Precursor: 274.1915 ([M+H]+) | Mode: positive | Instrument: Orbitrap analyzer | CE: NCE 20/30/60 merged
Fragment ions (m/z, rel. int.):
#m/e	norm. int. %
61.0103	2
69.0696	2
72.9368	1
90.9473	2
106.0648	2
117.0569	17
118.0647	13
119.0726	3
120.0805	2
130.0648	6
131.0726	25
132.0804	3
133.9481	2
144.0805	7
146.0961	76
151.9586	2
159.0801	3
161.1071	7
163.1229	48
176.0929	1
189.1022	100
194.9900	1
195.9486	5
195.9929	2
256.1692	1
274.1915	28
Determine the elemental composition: C16H23N3O. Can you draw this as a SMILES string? O=C(NC1CCCC1)N1CCC(c2ccccn2)CC1. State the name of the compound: N-cyclopentyl-4-(pyridin-2-yl)piperidine-1-carboxamide.
